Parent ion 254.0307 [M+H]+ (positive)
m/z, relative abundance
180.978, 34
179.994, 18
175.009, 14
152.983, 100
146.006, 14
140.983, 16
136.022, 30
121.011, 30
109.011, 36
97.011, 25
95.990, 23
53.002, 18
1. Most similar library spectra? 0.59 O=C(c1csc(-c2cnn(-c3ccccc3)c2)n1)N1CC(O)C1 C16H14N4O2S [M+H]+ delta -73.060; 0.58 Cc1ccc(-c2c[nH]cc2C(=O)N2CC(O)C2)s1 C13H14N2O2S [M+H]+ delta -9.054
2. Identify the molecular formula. C11H11NO2S2
3. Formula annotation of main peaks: 180.978 C8H5OS2+; 179.994 C8H6NS2+; 109.011 C6H5S+; 95.990 C4H2NS+; 53.002 C3HO+
4. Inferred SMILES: CCOC(=O)c1c(-c2cccs2)csc1N
5. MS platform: Orbitrap ID-X
6. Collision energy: NCE 60%
